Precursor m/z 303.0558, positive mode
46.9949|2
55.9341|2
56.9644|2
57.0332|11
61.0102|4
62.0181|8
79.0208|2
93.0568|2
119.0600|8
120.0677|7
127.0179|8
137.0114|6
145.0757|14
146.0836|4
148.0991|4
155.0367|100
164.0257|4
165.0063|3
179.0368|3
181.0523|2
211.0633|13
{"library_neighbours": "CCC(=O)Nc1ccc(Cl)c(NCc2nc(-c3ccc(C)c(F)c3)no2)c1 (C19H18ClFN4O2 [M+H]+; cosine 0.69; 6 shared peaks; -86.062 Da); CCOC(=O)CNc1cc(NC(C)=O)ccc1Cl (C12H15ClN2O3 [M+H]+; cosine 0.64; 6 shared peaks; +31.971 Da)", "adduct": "[M+H]+", "neutral_mass": "302.0492", "formula": "C12H15ClN2O3S", "precursor_ion": "C12H16ClN2O3S+", "groups": "amide, aniline nitrogen, sulfonamide, benzene ring, aryl chloride", "smiles": "CCC(=O)Nc1ccc(Cl)c(N2CCCS2(=O)=O)c1", "instrument": "Orbitrap ID-X", "collision_energy": "NCE 60"}
